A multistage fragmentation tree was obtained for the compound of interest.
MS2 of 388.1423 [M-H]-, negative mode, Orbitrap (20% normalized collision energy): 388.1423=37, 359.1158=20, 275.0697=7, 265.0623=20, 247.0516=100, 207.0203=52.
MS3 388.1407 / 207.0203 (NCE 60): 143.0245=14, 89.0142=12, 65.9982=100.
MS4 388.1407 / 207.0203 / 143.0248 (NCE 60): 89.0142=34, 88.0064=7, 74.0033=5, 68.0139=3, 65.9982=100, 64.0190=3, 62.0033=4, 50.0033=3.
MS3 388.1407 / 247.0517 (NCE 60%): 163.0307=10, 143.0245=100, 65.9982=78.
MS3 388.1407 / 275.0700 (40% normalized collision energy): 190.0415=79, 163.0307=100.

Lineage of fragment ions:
C18H19FN5O4-, minus C6H16FN3O2 gives C12H3N2O2-
formula: C18H20FN5O4
class: Diazanaphthalenes / Naphthyridines
name: Gemifloxacin
smiles: c12cc(F)c(N3CC(=NOC)C(CN)C3)nc1n(C1CC1)cc(C(=O)O)c2=O
